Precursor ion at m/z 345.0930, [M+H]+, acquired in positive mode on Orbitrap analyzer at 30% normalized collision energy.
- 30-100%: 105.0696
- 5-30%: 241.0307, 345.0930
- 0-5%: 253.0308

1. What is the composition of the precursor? C17H18ClN4S+
2. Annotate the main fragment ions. 253.0308 C10H10ClN4S+, 241.0307 C9H10ClN4S+, 105.0696 C8H9+
3. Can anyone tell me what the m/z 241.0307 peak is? C9H10ClN4S+
4. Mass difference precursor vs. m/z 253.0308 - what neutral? C7H8
5. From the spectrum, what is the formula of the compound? C17H17ClN4S
6. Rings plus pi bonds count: 11
7. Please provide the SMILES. c1(C)ccccc1CSc1nnc(Cc2ccc(Cl)cc2)n1N
